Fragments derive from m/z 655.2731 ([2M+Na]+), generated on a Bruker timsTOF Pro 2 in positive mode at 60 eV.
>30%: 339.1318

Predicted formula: C17H20N2O4
Formula, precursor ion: C34H40N4NaO8+
